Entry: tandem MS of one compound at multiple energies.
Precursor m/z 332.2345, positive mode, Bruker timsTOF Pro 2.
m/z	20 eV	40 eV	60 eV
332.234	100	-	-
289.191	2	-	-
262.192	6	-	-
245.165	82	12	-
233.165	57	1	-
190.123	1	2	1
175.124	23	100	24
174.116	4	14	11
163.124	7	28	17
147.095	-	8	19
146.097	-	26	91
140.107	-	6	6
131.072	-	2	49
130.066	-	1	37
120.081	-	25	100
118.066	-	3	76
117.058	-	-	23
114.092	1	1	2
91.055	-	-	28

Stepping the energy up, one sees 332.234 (C19H30N3O2+) lose its lead to 120.081 (C8H10N+).
adduct: [M+H]+
formula: C19H29N3O2
smiles: O=C(CCC)NCc1ccccc1N1CCN(C(=O)CCC)CC1
